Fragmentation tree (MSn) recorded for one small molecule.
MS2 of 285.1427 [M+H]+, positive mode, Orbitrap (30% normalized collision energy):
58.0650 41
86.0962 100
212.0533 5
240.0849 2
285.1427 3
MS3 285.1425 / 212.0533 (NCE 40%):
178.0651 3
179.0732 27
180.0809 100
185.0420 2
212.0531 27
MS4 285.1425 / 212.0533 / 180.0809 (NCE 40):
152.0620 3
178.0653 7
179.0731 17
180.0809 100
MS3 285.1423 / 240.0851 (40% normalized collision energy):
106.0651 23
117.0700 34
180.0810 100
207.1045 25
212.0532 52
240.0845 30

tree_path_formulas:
C17H21N2S+, minus C4H11N gives C13H10NS+, minus S gives C13H10N+
C17H21N2S+, minus C2H7N gives C15H14NS+
Question: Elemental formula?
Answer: C17H20N2S
Question: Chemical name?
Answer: promazine
Question: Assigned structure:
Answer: CN(C)CCCN1c2ccccc2Sc2ccccc21
